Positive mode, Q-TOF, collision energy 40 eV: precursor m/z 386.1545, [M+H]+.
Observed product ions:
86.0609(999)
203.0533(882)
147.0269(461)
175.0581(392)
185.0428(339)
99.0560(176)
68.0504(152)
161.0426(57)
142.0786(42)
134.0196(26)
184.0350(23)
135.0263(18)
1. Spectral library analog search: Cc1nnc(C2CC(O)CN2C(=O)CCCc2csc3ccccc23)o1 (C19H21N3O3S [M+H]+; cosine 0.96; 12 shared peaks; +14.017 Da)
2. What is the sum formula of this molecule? C20H23N3O3S
3. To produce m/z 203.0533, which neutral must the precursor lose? C8H13N3O2
4. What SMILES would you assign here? CCc1nnc(C2CC(O)CN2C(=O)CCCc2csc3ccccc23)o1
